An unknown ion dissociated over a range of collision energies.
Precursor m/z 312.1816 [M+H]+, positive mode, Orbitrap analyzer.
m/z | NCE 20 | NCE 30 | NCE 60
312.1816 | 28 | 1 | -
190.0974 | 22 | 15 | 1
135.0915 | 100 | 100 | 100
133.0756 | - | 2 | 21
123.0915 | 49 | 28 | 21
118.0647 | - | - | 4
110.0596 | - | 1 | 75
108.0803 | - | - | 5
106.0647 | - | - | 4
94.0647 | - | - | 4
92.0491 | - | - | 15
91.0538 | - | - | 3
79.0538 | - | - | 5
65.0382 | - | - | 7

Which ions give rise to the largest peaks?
190.0974 C10H12N3O+, 135.0915 C8H11N2+, 133.0756 C8H9N2+, 123.0915 C7H11N2+, 92.0491 C6H6N+
Top-ranked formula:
C17H21N5O
What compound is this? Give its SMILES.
CN(C)c1ncccc1CNC(=O)c1ncnc2c1CCCC2
